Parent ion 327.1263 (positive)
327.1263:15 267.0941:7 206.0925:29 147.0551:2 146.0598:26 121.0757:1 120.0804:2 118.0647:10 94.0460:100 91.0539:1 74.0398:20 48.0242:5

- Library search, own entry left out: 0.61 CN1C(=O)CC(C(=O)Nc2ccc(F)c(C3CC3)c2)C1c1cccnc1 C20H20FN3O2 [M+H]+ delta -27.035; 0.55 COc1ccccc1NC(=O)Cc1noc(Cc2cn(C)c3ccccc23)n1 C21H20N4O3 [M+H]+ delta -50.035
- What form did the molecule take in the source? [M+H]+
- Enter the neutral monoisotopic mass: 326.1190
- Top-ranked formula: C14H16F2N4O3
- Formula, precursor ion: C14H17F2N4O3+
- Assigned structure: C(F)(F)CC(N)C(=O)Nc1ccc(C2CC(=O)NC(=O)N2)cc1
- Instrument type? Orbitrap ID-X
- Energy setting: merged NCE 15/20/60
